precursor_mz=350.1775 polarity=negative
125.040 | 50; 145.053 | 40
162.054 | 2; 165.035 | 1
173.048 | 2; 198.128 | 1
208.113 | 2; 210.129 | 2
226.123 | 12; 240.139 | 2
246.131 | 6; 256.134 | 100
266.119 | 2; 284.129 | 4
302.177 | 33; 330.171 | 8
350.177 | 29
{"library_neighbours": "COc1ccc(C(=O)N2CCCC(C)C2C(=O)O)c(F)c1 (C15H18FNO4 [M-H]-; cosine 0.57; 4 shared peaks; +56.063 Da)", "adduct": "[M-H]-", "formula": "C19H26FNO4", "fragments": "330.171 C19H24NO4-; 284.129 C17H18NO3-; 256.134 C16H18NO2-; 246.131 C15H17FNO-; 226.123 C15H16NO-; 125.040 C7H6FO-", "neutral_losses": "FH (hydrogen fluoride) to 330.171", "smiles": "CCOC1CC(NC(=O)COc2cc(C)ccc2F)C12CCOCC2", "instrument": "Bruker timsTOF Pro 2", "collision_energy": "20 eV", "ccs": "185.8"}
